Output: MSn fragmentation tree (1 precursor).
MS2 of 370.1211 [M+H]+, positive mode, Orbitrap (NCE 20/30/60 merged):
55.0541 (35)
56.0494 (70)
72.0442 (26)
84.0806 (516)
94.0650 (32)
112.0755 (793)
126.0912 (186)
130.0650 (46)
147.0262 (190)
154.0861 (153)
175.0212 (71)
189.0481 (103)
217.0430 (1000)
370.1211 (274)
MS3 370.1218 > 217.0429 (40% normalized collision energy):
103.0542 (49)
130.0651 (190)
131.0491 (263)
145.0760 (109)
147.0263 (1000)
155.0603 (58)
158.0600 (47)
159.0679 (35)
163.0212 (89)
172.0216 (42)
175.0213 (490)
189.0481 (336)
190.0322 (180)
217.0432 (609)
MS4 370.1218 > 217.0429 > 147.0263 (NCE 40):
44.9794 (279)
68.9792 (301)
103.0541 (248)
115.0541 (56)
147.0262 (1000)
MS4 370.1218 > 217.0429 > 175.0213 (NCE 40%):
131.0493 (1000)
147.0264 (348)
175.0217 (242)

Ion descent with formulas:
C19H20N3O3S+ -(C8H11NO2)-> C11H9N2OS+ -(CH2N2)-> C10H7OS+
{"formula": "C19H19N3O3S", "smiles": "CC(=O)N1CCC(C(=O)Nc2nc(-c3cc4ccccc4o3)cs2)CC1"}
